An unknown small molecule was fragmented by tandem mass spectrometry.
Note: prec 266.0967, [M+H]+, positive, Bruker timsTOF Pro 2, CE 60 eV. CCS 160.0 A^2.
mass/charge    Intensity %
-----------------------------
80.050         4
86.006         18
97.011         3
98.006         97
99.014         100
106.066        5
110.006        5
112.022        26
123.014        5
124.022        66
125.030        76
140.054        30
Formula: C12H15N3O2S
Groups: amide; thiazole
Smiles: C(C)(CC)(NC(=O)c1cc(C)no1)c1nccs1
Name: 3-methyl-N-[2-(1,3-thiazol-2-yl)butan-2-yl]-1,2-oxazole-5-carboxamide
